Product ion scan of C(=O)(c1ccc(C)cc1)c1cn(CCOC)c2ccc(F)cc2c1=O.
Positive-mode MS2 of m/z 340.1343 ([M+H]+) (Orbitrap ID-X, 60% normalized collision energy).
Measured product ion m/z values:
59.049, 100;
190.030, 3;
208.040, 14;
248.072, 3;
266.083, 24
